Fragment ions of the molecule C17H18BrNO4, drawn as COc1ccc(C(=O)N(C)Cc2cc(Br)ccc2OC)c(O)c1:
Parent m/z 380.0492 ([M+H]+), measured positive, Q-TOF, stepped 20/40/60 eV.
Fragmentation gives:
Peak m/z	height
89.0387	112
90.0467	264
92.0622	96
95.0496	83
120.0574	58
151.0394	999
163.0391	34
168.9653	468
194.0818	49
198.9757	673
230.0179	150
380.0496	132
